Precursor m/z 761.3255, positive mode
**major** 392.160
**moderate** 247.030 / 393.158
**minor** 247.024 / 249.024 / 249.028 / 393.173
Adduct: [2M+Na]+. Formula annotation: C20H23N3O4. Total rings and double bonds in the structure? 11. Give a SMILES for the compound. COc1ccc(-n2ccc(CNC(=O)C34CCC(C(=O)O)(CC3)C4)n2)cc1. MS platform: Bruker timsTOF Pro 2. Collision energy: 60 eV. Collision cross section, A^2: 269.0.
